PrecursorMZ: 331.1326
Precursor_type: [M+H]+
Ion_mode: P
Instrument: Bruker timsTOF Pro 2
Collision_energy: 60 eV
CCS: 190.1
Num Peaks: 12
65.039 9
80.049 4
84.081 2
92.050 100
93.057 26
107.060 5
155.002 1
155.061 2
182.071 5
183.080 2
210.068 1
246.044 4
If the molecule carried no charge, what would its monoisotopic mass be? 330.1247. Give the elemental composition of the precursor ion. C17H20ClN4O+. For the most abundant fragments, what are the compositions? 246.044 C12H9ClN3O+, 182.071 C11H8N3+, 107.060 C6H7N2+, 92.050 C6H6N+, 80.049 C5H6N+, 65.039 C5H5+. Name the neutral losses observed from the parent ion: C5H11N (piperidine) to 246.044. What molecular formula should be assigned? C17H19ClN4O. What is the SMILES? O=C(c1cnc(NCc2cccnc2)c(Cl)c1)N1CCCCC1.
